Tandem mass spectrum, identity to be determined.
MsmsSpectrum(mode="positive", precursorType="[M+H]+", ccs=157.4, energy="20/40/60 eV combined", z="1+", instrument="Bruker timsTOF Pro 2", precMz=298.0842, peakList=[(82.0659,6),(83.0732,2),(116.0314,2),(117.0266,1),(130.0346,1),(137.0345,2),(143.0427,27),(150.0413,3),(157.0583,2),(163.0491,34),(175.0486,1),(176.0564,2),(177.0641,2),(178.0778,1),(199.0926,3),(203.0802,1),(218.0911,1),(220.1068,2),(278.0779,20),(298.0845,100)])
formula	C10H14F3N3O2S
smiles	CS(=O)(=O)N1CCC(c2ncc(C(F)(F)F)[nH]2)CC1
